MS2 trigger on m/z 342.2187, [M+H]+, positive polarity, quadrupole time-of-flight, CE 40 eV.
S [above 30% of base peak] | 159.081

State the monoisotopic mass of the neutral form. 341.2103. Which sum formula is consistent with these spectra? C20H27N3O2. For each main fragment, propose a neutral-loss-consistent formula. 159.081 C11H11O+. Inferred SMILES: Cc1cc2cc(CN3CCC(N4CCCNC4=O)CC3)oc2cc1C.
